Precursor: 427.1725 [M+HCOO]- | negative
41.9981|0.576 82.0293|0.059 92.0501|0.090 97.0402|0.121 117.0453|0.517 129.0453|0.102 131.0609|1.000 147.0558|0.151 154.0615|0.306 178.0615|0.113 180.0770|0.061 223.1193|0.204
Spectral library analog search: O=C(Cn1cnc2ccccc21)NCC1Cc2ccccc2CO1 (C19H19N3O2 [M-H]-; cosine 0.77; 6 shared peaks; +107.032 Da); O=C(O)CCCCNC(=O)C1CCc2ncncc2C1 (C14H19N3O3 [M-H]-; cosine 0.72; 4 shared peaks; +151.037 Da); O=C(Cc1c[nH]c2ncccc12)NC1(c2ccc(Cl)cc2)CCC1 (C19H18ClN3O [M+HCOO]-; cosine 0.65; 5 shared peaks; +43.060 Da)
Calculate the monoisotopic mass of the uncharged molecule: 382.1753
Determine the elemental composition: C19H22N6O3
Neutral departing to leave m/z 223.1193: C10H8N2O3
Enter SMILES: Cn1c(N2CCC(NC(=O)Cn3cnc4ccccc43)C2)cc(=O)n(C)c1=O
Instrument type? Orbitrap ID-X
Collision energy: 60% (normalized)
